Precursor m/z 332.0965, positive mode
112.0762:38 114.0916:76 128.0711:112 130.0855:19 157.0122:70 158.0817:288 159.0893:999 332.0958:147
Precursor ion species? [M+H]+
State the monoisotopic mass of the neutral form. 331.0890
Which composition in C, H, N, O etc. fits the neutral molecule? C14H18FNO5S
Give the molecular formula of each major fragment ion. 159.0893 C7H13NO3+, 158.0817 C7H12NO3+, 157.0122 C7H6FOS+, 128.0711 C6H10NO2+, 114.0916 C6H12NO+, 112.0762 C6H10NO+
2D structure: Cc1ccc(S(=O)(=O)N2CC(C)(C)OCC2C(=O)O)cc1F
Which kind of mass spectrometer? Bruker timsTOF Pro 2
Which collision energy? 20 eV
Collision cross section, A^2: 172.9
